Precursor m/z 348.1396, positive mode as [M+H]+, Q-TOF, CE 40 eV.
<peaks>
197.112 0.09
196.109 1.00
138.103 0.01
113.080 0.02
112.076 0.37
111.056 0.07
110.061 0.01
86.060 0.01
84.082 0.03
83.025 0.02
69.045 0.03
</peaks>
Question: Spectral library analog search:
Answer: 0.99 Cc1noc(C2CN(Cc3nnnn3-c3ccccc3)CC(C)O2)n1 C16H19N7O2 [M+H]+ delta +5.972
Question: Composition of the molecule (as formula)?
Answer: C12H16F3N7O2
Question: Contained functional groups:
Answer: tertiary amine; morpholine; trifluoromethyl
Question: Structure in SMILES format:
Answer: Cc1noc(C2CN(Cc3nnnn3CC(F)(F)F)CC(C)O2)n1
